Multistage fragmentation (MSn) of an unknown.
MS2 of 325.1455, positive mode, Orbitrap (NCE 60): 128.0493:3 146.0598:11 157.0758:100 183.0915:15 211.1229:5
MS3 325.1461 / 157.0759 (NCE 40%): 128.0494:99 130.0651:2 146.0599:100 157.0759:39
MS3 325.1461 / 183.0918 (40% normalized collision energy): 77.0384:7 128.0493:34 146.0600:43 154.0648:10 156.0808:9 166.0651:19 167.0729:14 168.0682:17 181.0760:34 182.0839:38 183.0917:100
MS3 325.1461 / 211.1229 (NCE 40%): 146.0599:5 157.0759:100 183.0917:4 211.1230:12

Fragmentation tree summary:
C18H18FN4O+, minus C8H9FN2O gives C10H9N2+
C18H18FN4O+, minus C6H7FN2O gives C12H11N2+
C18H18FN4O+, minus C4H3FN2O gives C14H15N2+
- which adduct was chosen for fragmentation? [M+H]+
- So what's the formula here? C18H17FN4O
- Candidate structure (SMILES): Fc1cnc(OC2CCN(c3ccc4ccccc4n3)CC2)nc1
